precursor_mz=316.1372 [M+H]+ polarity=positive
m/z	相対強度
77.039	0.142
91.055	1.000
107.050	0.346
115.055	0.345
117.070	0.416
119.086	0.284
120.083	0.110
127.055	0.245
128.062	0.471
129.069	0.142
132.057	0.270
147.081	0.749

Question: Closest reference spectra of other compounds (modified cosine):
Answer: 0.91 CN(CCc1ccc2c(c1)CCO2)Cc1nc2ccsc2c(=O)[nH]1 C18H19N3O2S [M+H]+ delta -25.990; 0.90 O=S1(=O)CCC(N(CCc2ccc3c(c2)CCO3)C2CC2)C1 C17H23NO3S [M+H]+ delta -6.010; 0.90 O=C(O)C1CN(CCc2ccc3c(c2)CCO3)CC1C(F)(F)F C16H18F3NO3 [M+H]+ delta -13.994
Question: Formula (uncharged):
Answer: C18H21NO2S
Question: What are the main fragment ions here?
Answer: 147.081 C10H11O+; 132.057 C9H8O+; 128.062 C10H8+; 119.086 C9H11+; 117.070 C9H9+; 115.055 C9H7+; 107.050 C7H7O+; 91.055 C7H7+
Question: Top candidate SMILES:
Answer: CS(=O)Cc1cccc(NCCc2ccc3c(c2)CCO3)c1
Question: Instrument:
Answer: Bruker timsTOF Pro 2
Question: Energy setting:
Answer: 60 eV
Question: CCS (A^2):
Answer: 175.8
